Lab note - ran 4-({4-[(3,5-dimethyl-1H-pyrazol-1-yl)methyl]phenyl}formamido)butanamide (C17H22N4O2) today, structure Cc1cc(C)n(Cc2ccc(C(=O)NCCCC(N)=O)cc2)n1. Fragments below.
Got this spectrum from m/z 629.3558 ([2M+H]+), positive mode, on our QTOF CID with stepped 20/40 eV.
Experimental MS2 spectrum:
High: 315.1824 | Mid: 213.1030 | Low: 219.1127
Collision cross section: 242.9
